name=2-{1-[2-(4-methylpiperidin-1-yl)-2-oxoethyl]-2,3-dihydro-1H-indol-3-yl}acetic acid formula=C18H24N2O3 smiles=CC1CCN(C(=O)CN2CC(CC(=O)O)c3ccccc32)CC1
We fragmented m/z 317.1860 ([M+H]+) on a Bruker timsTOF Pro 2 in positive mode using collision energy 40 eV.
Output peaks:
118.065 / 107 C8H8N+ | 130.065 / 209 C9H8N+ | 132.080 / 27 C9H10N+ | 144.081 / 332 C10H10N+ | 148.076 / 140 C9H10NO+ | 154.065 / 31 C11H8N+ | 160.076 / 26 C10H10NO+ | 172.076 / 70 C11H10NO+ | 190.087 / 999 C11H12NO2+
Collision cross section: 177.4
